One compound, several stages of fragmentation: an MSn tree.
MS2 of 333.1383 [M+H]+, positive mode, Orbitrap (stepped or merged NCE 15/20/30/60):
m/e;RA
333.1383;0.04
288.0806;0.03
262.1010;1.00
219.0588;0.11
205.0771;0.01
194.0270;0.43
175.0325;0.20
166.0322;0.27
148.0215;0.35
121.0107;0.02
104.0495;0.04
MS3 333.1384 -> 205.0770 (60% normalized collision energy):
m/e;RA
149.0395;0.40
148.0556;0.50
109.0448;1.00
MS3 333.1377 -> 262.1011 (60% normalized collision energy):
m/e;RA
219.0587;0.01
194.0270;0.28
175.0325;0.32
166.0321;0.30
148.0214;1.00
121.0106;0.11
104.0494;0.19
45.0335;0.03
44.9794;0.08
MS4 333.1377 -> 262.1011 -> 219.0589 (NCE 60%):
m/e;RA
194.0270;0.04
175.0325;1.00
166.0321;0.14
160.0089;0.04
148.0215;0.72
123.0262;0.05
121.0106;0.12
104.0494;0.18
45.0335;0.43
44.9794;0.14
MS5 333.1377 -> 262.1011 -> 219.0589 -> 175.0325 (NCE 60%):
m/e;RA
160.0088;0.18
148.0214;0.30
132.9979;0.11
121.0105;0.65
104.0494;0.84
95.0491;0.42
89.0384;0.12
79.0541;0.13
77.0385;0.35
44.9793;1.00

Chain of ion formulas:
C16H21N4O2S+ -(C3H5NO)-> C13H16N3OS+ -(C2H5N)-> C11H11N2OS+ -(C2H4O)-> C9H7N2S+
Question: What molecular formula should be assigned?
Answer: C16H20N4O2S
Question: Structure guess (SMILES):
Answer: CCNC(=O)N1CCN(C(=O)c2nsc3ccc(C)cc23)CC1
